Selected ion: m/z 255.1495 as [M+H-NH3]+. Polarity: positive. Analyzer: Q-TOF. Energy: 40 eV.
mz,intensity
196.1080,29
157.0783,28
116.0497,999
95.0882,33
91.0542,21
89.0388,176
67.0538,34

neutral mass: 271.1685
fragments: 116.0497 C8H6N+; 89.0388 C7H5+; 67.0538 C5H7+
formula: C16H21N3O
smiles: N#Cc1cccc(CNC2CCCCCC2C(N)=O)c1
